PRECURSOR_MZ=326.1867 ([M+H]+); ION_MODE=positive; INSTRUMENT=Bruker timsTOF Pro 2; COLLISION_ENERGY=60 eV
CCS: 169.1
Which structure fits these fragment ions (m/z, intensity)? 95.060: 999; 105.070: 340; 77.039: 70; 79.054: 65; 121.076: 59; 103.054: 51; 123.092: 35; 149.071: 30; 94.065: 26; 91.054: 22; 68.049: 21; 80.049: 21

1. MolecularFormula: C19H23N3O2
2. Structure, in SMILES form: C1(Cc2cnn(C)c2)CC(=O)N(CCCc2ccccc2C)C1=O
